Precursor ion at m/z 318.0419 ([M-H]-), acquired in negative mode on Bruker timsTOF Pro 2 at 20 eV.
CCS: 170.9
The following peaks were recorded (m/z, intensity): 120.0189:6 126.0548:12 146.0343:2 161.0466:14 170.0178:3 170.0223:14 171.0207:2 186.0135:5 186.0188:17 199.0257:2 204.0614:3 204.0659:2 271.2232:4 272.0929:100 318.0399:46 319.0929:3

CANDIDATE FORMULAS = C13H12F3NO3S (+0.6 ppm), C7H12ClF2N5O5 (-1.0 ppm), C8H15FNO9P (+7.3 ppm); 68 CHNOPSFCl formulas within 10 ppm
FORMULA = C13H12F3NO3S
PRECURSOR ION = C13H11F3NO3S-
RDBE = 7
SMILES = c1c(S(=O)(=O)CC2CCCO2)ccc(C#N)c1C(F)(F)F
